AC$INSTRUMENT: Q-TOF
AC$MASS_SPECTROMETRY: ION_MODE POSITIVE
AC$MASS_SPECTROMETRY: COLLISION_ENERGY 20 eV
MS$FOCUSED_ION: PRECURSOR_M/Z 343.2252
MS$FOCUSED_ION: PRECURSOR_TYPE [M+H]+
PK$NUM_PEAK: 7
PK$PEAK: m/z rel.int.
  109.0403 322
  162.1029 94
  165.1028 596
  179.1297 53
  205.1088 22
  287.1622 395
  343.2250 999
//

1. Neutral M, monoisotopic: 342.2168
2. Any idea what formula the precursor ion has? C18H27N6O+
3. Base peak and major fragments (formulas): 287.1622 C14H19N6O+, 165.1028 C9H13N2O+, 109.0403 C5H5N2O+
4. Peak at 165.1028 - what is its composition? C9H13N2O+
5. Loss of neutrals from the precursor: C4H8 (butene) to 287.1622
6. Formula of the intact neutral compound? C18H26N6O
7. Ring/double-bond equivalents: 9
8. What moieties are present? amide; aniline nitrogen; piperidine; pyrazole; pyrimidine
9. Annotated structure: Cc1c(C(=O)NC2CCCN(c3ncccn3)C2)cnn1C(C)(C)C
